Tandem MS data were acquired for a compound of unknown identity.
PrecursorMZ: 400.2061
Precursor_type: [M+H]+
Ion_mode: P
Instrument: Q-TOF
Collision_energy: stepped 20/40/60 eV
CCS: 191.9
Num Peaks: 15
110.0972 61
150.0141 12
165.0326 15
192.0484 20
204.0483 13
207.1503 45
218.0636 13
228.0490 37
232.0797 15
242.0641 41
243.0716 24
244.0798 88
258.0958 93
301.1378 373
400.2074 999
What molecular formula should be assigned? C22H29N3O2S
2D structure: COc1ccccc1-c1csc(C2CCN(C3CCN(C(C)C)C3=O)CC2)n1
